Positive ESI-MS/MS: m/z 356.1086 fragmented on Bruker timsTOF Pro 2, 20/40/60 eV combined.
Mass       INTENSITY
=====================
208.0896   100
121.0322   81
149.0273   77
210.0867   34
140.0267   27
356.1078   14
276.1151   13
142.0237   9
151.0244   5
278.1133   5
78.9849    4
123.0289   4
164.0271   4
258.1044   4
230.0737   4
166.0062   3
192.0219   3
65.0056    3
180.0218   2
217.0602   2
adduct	[M+H]+
formula	C17H22ClNO3S
fragments	276.1151 C16H19ClNO+; 208.0896 C12H15ClN+; 149.0273 C5H9O3S+; 140.0267 C7H7ClN+; 121.0322 C4H9O2S+
smiles	CS(=O)(=O)CCCC(=O)N1CC2(CCCC2)c2cccc(Cl)c21
